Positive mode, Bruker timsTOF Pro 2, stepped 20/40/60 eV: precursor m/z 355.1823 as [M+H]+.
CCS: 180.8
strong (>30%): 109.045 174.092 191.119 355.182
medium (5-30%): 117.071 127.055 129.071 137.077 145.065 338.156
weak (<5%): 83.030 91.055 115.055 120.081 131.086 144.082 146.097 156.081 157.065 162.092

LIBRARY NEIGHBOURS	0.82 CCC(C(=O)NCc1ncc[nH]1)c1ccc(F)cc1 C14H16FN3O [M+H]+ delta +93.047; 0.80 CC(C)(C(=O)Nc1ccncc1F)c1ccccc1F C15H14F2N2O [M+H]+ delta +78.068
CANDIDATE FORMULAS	C22H27O2P (+0.4 ppm), C15H29Cl2FN4 (-0.9 ppm), C21H23FN2O2 (+1.9 ppm), C17H29ClF2O3 (-6.5 ppm), C18H27FN2O2S (-7.6 ppm); 52 CHNOPSFCl formulas within 10 ppm
FORMULA	C21H23FN2O2
NEUTRAL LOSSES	H3N (ammonia) to 338.156
DIAGNOSTIC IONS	109.045 = fluorobenzyl
SMILES	O=C(C(C)Cc1cccc(F)c1)N1CC(C(N)=O)C(c2ccccc2)C1
NAME	rac-(3R,4S)-1-[3-(3-fluorophenyl)-2-methylpropanoyl]-4-phenylpyrrolidine-3-carboxamide
